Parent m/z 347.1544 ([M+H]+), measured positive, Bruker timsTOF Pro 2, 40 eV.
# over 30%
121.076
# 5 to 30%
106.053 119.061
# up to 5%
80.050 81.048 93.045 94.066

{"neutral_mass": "346.1463", "precursor_ion": "C17H23N4O2S+", "formula": "C17H22N4O2S", "groups": "aniline nitrogen, sulfonamide, benzene ring, pyrrolidine, imidazole", "smiles": "O=S(=O)(c1cccc(NCc2nccn2C2CC2)c1)N1CCCC1", "name": "N-[(1-cyclopropyl-1H-imidazol-2-yl)methyl]-3-(pyrrolidine-1-sulfonyl)aniline"}
